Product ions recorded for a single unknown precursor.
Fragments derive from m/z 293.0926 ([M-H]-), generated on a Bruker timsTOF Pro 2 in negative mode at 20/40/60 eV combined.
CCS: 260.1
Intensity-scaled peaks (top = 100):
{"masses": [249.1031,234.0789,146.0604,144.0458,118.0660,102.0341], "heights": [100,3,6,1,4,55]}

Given [M-H]-, one obtains M = 293.0926 + 1.0073 = 294.0999 Da.
Candidate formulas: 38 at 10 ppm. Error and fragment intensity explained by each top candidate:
C11H15N6O2P +1.6 ppm, 100%
C17H14N2O3 -1.9 ppm, 100%
C10H11FN8O2 +3.3 ppm, 100%
C14H15FN2O4 -5.8 ppm, 100%
Parsimony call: C17H14N2O3 (-1.9 ppm, RDBE 12) beats C11H15N6O2P, which covers the fragments equally but needs more heteroatom kinds.
Main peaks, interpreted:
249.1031 C16H13N2O-, loss of carbon dioxide (CO2)
234.0789 C15H10N2O-, loss of C2H3O2
146.0604 C9H8NO-, loss of C8H5NO2
118.0660 C8H8N-, loss of C9H5NO3
102.0341 C7H4N-, loss of C10H9NO3
Output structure N#Cc1cccc(C(=O)NC(C)(C(=O)O)c2ccccc2)c1, formula C17H14N2O3.
